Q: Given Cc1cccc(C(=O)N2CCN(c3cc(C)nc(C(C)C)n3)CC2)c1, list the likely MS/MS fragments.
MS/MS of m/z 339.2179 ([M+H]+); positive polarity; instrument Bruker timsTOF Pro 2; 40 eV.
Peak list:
Big peaks, above 30% of base peak: 119.0498 [C8H7O+] / 188.1078 [C12H14NO+] / 339.2188 [C20H27N4O+]
Mid-size peaks, 5-30%: 70.0657 [C4H8N+] / 91.0546 [C7H7+] / 178.1345 [C10H16N3+]
Small peaks, below 5%: 152.1192 [C8H14N3+] / 153.1032 / 187.1234 [C12H15N2+] / 219.1611 [C12H19N4+]
